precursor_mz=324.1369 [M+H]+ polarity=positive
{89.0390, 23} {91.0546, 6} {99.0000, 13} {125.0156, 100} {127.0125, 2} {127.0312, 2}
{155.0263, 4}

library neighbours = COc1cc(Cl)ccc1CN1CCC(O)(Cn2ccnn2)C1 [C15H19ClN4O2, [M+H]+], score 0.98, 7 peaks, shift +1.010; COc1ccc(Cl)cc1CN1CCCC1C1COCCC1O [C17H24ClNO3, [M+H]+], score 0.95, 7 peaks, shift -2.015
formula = C17H22ClNO3
smiles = COc1ccc(Cl)cc1CN1C(C(=O)O)CC2CCCCC21
instrument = Bruker timsTOF Pro 2
collision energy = 60 eV
ccs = 170.9
